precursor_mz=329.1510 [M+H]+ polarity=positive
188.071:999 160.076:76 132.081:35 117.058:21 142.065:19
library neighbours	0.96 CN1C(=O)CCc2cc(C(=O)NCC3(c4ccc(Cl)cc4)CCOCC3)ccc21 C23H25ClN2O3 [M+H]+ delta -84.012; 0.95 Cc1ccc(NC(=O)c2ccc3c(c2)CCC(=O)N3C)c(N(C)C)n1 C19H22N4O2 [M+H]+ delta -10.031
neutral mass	328.1423
formula	C18H20N2O4
fragments	188.071 C11H10NO2+; 160.076 C10H10NO+; 132.081 C9H10N+
smiles	CN1C(=O)CCc2cc(C(=O)N3C4CCC3C(C(=O)O)C4)ccc21
instrument	Bruker timsTOF Pro 2
collision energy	40 eV
